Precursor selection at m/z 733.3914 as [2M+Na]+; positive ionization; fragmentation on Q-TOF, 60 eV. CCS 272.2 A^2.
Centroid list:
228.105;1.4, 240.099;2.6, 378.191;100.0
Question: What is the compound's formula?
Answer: C19H25N5O2
Question: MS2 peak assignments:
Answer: 378.191 C19H25N5NaO2+
Question: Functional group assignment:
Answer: amide; secondary amine; benzene ring
Question: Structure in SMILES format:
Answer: O=C(COc1ccccc1CNC1CCc2ncnn2C1)NCC1CC1
